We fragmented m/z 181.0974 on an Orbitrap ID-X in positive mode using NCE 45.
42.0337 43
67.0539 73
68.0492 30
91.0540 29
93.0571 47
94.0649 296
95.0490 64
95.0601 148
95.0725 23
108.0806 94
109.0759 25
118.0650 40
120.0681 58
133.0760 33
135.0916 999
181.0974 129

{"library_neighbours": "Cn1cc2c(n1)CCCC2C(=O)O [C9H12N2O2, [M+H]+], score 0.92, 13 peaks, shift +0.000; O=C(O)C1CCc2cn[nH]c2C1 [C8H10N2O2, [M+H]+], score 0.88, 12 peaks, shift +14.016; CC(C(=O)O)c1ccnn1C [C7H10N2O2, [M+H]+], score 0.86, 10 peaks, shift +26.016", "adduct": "[M+H]+", "neutral_mass": "180.0899", "formula": "C9H12N2O2", "fragments": "135.0916 C8H11N2+; 108.0806 C7H10N+; 95.0601 C5H7N2+; 94.0649 C6H8N+; 67.0539 C5H7+", "groups": "carboxylic acid, pyrazole", "smiles": "Cn1ncc2c1CC(C(=O)O)CC2"}
